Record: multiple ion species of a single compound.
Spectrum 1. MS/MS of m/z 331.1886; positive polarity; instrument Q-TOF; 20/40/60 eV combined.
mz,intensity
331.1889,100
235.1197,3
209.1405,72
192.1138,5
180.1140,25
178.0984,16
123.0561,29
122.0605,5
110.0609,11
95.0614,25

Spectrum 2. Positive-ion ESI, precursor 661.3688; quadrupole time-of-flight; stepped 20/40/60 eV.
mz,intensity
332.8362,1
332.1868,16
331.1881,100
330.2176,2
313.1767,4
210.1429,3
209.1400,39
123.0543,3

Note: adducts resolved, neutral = 330.1813 from 331.1886 as [M+H]+; 330.1808 from 661.3688 as [2M+H]+.
FORMULA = C16H22N6O2
FRAGMENTS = from the [M+H]+ precursor, 209.1405 C10H17N4O+, 180.1140 C9H14N3O+, 178.0984 C9H12N3O+, 123.0561 C6H7N2O+, 95.0614 C5H7N2+
SMILES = CN(C)c1nc(O)cc(C2CCN(C(=O)Cc3ccnn3C)C2)n1
